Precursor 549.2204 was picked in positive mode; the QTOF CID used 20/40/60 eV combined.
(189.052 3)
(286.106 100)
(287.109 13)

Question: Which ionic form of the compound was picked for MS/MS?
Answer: [2M+Na]+
Question: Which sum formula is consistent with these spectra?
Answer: C14H17NO4
Question: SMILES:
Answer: c1cccc(OC)c1CC(=O)N1CCCC1C(=O)O
Question: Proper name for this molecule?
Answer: (2R)-1-[2-(2-methoxyphenyl)acetyl]pyrrolidine-2-carboxylic acid
